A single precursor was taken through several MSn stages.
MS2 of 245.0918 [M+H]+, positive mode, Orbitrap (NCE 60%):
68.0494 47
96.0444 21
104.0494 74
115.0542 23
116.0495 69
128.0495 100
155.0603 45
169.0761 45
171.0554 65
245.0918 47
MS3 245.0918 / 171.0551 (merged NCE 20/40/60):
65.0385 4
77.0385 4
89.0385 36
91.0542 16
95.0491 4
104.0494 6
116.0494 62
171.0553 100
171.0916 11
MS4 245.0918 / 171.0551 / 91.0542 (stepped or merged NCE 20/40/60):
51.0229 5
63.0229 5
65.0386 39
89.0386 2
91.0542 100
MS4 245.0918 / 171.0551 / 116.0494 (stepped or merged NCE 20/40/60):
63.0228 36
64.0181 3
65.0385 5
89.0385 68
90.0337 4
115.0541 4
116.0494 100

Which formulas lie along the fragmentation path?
C13H13N2O3+, minus C3H6O2 gives C10H7N2O+, minus C2HNO gives C8H6N+
formula: C13H12N2O3
smiles: O=C(O)c1nc(-c2ccccc2)n2c1COCC2
